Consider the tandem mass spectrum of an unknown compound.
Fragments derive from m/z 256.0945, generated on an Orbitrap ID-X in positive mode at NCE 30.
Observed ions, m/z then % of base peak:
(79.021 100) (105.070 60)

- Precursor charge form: [M+Na]+
- Exercise: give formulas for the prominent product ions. 105.070 C8H9+
- Note: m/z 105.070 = C8H9+
- Which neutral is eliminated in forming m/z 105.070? C5H6NNaO3
- What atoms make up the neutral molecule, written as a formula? C13H15NO3
- Which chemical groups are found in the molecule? carboxylic acid; lactam; benzene ring
- Annotation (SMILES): CC(c1ccccc1)N1CC(C(=O)O)CC1=O
